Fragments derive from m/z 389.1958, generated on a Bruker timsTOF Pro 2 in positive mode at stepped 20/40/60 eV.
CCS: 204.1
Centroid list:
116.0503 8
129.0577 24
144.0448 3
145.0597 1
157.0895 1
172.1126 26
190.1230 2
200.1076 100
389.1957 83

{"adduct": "[M+Na]+", "neutral_mass": "366.2056", "precursor_ion": "C21H26N4NaO2+", "formula": "C21H26N4O2", "rdbe": "11", "groups": "amide; benzene ring; indole; piperidine", "smiles": "n1(CC(C)C)ccc2c(C(=O)N3CCCCC3c3noc(C)n3)cccc21"}
